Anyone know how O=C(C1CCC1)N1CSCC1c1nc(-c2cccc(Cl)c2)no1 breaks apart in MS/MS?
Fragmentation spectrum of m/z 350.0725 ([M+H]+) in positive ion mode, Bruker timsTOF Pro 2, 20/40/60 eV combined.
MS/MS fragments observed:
```
(83.0495,97) = C5H7O+
(88.0219,82) = C3H6NS+
(111.0005,7) = C4H3N2S+
(153.0223,24) = C7H6ClN2+
(165.0220,5) = C8H6ClN2+
(170.0641,7) = C8H12NOS+
(181.0170,17) = C8H6ClN2O+
(234.0426,2) = C11H9ClN3O+
(268.0309,100) = C11H11ClN3OS+
(350.0727,47) = C16H17ClN3O2S+
```
